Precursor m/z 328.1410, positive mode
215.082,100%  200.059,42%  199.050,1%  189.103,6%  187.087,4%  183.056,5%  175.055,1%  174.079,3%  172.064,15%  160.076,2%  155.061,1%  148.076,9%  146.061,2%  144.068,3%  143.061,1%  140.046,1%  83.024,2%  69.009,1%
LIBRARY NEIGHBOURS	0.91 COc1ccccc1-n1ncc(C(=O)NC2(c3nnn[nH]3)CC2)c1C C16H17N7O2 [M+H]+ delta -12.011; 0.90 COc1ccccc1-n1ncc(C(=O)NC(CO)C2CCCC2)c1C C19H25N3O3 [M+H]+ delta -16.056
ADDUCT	[M+H]+
FORMULA	C16H17N5O3
PRECURSOR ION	C16H18N5O3+
FRAGMENTS	215.082 C12H11N2O2+; 200.059 C9H6N5O+; 189.103 C11H13N2O+; 187.087 C11H11N2O+; 183.056 C11H7N2O+
SMILES	COc1ccccc1-n1ncc(C(=O)N(C)Cc2ncon2)c1C
INSTRUMENT	Bruker timsTOF Pro 2
COLLISION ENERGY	40 eV
CCS	176.0
